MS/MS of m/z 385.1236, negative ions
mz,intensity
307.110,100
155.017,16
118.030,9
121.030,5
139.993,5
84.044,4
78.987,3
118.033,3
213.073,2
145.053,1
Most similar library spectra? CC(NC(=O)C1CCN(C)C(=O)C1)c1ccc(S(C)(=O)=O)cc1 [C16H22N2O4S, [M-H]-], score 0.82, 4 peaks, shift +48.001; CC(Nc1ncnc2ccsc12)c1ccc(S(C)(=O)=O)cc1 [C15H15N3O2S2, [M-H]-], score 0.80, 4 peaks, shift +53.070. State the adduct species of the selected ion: [M-H]-. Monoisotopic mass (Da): 386.1300. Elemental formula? C20H22N2O4S. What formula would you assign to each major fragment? 155.017 C7H7O2S-, 139.993 C6H4O2S-, 118.030 C7H4NO-, 84.044 C4H6NO-, 78.987 CH3O2S-. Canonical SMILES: CC(NC(=O)c1cccc(N2CCCC2=O)c1)c1ccc(S(C)(=O)=O)cc1. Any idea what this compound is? N-[1-(4-methanesulfonylphenyl)ethyl]-3-(2-oxopyrrolidin-1-yl)benzamide. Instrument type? Bruker timsTOF Pro 2. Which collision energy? 60 eV. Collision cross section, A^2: 206.7.
